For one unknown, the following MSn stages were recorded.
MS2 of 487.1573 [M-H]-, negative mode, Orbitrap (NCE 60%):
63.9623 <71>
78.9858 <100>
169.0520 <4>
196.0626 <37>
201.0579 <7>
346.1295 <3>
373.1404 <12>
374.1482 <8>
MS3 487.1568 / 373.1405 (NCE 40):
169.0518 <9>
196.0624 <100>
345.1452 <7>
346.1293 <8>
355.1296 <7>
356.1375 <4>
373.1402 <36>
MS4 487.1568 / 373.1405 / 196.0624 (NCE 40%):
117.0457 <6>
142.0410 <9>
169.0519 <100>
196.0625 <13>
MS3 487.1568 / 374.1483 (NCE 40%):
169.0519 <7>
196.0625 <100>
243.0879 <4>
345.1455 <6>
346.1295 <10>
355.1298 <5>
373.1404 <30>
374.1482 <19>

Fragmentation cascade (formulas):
C22H24FN6O4S-, minus C2H7FO2S gives C20H17N6O2-, minus C10H11NO2 gives C10H6N5-
Formula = C22H25FN6O4S
Smiles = c1cc(Nc2ncc(F)c(Nc3ccccc3NS(C)(=O)=O)n2)c(OC)cc1N1CCOCC1
